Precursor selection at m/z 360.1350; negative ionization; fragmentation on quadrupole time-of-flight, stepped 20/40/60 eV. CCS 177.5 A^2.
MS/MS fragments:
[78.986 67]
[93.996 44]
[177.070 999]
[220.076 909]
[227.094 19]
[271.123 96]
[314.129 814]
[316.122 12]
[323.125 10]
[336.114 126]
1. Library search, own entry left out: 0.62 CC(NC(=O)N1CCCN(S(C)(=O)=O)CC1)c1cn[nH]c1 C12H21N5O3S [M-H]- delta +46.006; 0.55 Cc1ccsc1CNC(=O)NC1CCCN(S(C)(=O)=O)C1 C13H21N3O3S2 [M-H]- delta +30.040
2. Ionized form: [M+HCOO]-
3. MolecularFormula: C12H21N5O3S
4. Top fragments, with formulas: 314.129 C12H20N5O3S-, 220.076 C7H14N3O3S-, 177.070 C6H13N2O2S-
5. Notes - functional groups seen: sulfonamide; urea; pyrazole
6. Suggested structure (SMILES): Cc1[nH]ncc1CNC(=O)N1CCCN(S(C)(=O)=O)CC1
